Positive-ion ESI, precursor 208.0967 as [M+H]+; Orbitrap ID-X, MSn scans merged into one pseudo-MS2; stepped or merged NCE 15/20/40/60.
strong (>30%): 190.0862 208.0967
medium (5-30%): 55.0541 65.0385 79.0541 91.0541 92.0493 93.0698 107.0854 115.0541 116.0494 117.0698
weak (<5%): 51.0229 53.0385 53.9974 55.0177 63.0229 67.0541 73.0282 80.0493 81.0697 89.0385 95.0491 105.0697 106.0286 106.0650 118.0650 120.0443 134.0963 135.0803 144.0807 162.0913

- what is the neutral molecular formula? C11H13NO3
- Major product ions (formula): 190.0862 C11H12NO2+, 92.0493 C6H6N+, 55.0541 C4H7+
- Tentative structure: C1CCCCc2[nH]c(=O)c(C(=O)O)cc21
